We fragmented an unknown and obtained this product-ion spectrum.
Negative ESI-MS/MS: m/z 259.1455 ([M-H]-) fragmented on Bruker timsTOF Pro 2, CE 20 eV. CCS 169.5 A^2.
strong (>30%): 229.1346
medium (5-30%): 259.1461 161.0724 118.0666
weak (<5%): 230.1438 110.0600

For [M-H]- the neutral molecule weighs 259.1455 + 1.0073 = 260.1528.
Exam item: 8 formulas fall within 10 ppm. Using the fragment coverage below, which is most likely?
C15H20N2O2 +1.1 ppm, 100%
C12H21FN2O3 -3.2 ppm, 79%
C13H25O3P -5.2 ppm, 83%
C14H25ClO2 -5.9 ppm, 77%
C8H17FN8O +7.1 ppm, 100%
Fragment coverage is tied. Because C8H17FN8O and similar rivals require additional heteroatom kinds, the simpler C15H20N2O2 is chosen (+1.1 ppm; RDBE 7).
So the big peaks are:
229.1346 C14H17N2O-, loss of formaldehyde (CH2O)
161.0724 C9H9N2O-, loss of C6H10O
118.0666 C8H8N-, loss of C7H11NO2
Interpreted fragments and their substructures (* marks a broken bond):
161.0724 *NC(=O)c1ccnc(C2CC2)c1
118.0666 *c1ccnc(C2CC2)c1
The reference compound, CCC1(CNC(=O)c2ccnc(C3CC3)c2)COC1, has the formula C15H20N2O2.
